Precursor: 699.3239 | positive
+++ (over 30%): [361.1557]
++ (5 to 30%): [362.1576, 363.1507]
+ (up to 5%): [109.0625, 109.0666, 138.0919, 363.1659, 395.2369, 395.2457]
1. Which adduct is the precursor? [2M+Na]+
2. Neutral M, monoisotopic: 338.1664
3. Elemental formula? C17H26N2O3S
4. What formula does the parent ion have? C34H52N4NaO6S2+
5. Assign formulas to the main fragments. 361.1557 C17H26N2NaO3S+
6. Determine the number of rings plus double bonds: 6
7. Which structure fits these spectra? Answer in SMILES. c1cc(NC(=O)C(C)(C)C)cc(S(=O)(=O)N2CCCCC2)c1C
8. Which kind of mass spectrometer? Bruker timsTOF Pro 2
9. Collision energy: 60 eV
10. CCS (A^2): 261.2
